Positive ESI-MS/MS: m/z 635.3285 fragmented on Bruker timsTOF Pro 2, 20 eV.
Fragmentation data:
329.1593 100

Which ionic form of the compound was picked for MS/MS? [2M+Na]+. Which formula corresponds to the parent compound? C15H22N4O3. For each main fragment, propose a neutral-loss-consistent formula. 329.1593 C15H22N4NaO3+.
